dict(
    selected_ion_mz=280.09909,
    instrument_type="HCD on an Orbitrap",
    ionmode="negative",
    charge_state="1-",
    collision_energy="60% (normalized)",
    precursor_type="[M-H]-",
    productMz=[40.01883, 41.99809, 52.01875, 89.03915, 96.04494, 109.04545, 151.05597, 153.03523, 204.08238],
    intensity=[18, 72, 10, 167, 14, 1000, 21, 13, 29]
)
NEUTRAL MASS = 281.1063
PRECURSOR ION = C14H15FNO4-
DIAGNOSTIC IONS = 41.99809 = cyanate
FORMULA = C14H16FNO4
GROUPS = carboxylic acid, amide, benzene ring, aryl fluoride
SMILES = Cc1cc(F)ccc1C(=O)NC1(C(=O)O)CCOCC1
